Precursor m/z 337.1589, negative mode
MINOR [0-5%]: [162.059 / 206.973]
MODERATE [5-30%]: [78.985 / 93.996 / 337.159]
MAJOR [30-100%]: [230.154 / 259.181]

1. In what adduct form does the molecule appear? [M-H]-
2. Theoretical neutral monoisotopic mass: 338.1664
3. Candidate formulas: C17H26N2O3S (-0.7 ppm), C12H27ClN6OS (+1.8 ppm), C14H24F2N2O5 (+2.5 ppm), C17H29ClF2S (+4.5 ppm); 22 CHNOPSFCl formulas within 5 ppm
4. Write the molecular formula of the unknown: C17H26N2O3S
5. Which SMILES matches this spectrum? CCC(NC(=O)C1CCCN(S(C)(=O)=O)C1)c1ccc(C)cc1
6. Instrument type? Orbitrap ID-X
7. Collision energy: NCE 30
